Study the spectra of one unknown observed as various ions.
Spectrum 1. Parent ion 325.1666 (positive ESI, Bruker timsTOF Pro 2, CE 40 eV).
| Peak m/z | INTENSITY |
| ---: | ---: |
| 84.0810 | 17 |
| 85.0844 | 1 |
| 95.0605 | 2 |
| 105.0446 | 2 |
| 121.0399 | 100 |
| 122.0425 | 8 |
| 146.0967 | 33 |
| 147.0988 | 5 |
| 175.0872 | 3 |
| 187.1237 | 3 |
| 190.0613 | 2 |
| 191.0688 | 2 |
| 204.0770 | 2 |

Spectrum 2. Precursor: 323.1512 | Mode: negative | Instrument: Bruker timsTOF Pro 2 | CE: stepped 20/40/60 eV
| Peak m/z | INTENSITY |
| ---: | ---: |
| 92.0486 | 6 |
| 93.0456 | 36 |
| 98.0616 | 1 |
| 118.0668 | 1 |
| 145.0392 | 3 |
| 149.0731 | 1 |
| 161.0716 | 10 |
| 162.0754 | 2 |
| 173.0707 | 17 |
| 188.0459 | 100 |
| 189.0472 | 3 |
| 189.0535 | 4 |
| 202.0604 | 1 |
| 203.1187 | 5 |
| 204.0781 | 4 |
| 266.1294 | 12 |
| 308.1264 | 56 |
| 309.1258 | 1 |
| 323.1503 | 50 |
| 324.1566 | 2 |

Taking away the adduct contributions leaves 324.1593 from 325.1666 as [M+H]+, 324.1585 from 323.1512 as [M-H]-.
{"formula": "C18H20N4O2", "fragments": "from the [M+H]+ precursor, 175.0872 C10H11N2O+, 146.0967 C10H12N+, 121.0399 C6H5N2O+, 84.0810 C5H10N+", "smiles": "CN(C(=O)Nc1ccncc1)C1CCCN(c2ccccc2)C1=O"}
